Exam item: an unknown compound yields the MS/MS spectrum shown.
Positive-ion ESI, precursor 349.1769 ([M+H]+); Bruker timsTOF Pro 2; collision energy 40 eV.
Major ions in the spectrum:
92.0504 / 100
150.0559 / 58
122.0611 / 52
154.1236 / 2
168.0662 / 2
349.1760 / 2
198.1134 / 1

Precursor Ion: C18H25N2O5+
Fragments: 150.0559 C8H8NO2+; 122.0611 C7H8NO+; 92.0504 C6H6N+
Formula: C18H24N2O5
Smiles: COc1cc(C)cnc1C(=O)N1CCC(C2CCC(C(=O)O)O2)CC1
Name: (2R,5S)-5-[1-(3-methoxy-5-methylpyridine-2-carbonyl)piperidin-4-yl]oxolane-2-carboxylic acid
